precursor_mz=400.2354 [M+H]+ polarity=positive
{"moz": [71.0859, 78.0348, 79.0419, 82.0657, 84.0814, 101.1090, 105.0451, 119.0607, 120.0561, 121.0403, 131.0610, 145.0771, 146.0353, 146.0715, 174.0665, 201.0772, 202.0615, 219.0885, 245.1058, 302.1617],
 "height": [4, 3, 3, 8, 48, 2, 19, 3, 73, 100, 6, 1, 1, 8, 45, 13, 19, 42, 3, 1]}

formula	C21H29N5O3
name	N-[1-(2-ethylbutanoyl)piperidin-4-yl]-3-[3-(pyridin-4-yl)-1,2,4-oxadiazol-5-yl]propanamide
smiles	O=C(CCc1nc(-c2ccncc2)no1)NC1CCN(C(=O)C(CC)CC)CC1
instrument	Bruker timsTOF Pro 2
collision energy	60 eV
ccs	192.9
